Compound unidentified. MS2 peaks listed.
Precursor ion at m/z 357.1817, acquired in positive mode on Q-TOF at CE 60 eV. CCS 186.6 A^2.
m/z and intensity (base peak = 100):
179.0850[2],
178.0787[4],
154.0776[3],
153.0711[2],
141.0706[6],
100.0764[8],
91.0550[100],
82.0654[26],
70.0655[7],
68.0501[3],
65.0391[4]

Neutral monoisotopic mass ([M+H]+): 357.1817 - 1.0073 = 356.1744 Da
Accurate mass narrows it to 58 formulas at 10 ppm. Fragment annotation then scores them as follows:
C13H24N8O2S +0.4 ppm, 99%
C20H24N2O4 +2.3 ppm, 99%
C18H26F2N2OS +2.9 ppm, 95%
C18H21FN6O -4.7 ppm, 99%
C14H25N6O3P +5.2 ppm, 99%
Coverage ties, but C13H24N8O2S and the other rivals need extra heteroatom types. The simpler C20H24N2O4 is right (+2.3 ppm; RDBE 10).
Top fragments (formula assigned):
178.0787 C14H10+, loss of C6H15N2O4
154.0776 C12H10+, loss of C8H15N2O4
100.0764 C5H10NO+, loss of C15H15NO3
91.0550 C7H7+, loss of C13H18N2O4; benzyl/tropylium
82.0654 C5H8N+, loss of C15H17NO4
70.0655 C4H8N+, loss of C16H17NO4; pyrrolinium (proline/pyrrolidine immonium)
65.0391 C5H5+, loss of C15H20N2O4
Substructure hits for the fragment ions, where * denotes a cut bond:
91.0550 *Cc1ccccc1
Pretty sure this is O=C(NCc1cccc(OCc2ccccc2)c1)N1CCC(O)(CO)C1 - formula checks out as C20H24N2O4.
